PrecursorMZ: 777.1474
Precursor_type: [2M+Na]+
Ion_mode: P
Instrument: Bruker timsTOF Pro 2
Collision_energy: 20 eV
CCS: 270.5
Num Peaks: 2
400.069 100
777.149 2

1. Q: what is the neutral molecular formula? C18H11F4N3O2
